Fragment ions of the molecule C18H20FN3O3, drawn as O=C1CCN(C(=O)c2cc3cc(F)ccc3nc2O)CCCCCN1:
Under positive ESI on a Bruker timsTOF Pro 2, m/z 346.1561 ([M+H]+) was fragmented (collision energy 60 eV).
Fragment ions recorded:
	84.082,2
	86.097,7
	98.097,10
	107.030,18
	126.034,3
	134.041,100
	146.041,28
	162.036,8
	171.036,6
	189.047,6
	190.030,51
CCS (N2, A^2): 176.5
